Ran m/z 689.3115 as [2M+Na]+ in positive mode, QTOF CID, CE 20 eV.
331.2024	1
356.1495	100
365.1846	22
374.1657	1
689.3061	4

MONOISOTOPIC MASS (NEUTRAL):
333.1601
What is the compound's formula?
C16H20FN5O2
